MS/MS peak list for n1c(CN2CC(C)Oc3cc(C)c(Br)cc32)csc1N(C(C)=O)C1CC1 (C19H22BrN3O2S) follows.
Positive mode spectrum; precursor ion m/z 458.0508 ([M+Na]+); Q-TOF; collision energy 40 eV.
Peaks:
+++, > 30 % | 218.048 / 458.052
++, 5–30 % | 175.030 / 219.044 / 435.056
+, ≤ 5 % | 121.073 / 126.039 / 153.046 / 153.048 / 153.052 / 154.058 / 176.042 / 196.063 / 196.068 / 219.060 / 394.027 / 416.009 / 418.019
Collision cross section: 194.8
